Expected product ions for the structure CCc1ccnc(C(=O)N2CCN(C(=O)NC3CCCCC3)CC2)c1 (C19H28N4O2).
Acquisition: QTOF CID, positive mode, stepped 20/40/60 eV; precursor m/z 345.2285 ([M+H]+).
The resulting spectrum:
220.146 100
177.103 57
106.066 36
345.230 19
133.077 15
202.134 9
246.125 3
79.054 3
124.077 2
77.039 2
Collision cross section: 186.5
